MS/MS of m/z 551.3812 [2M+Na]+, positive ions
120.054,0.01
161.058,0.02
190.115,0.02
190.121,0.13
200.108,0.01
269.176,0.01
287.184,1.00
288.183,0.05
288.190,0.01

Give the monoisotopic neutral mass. 264.1950. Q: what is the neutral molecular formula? C14H24N4O. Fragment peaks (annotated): 287.184 C14H24N4NaO+, 190.121 C10H17NNaO+. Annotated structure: n1ncn(C)c1CC1(O)CCCN(CC=C(C)C)C1. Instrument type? Bruker timsTOF Pro 2. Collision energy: 40 eV. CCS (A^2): 237.9.
